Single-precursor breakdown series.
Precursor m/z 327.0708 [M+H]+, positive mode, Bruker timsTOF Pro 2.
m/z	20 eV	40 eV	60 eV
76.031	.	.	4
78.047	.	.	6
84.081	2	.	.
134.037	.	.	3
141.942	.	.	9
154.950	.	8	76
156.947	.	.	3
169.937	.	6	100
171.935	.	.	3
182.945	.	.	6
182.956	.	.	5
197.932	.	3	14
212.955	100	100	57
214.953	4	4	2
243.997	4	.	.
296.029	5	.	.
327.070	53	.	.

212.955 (C8H6BrO2+) dominates at low energy and 169.937 (C6H3BrO+) at high energy.
Question: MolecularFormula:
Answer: C14H19BrN2O2
Question: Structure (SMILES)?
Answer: CNC1CCN(C(=O)c2ccc(Br)cc2OC)CC1
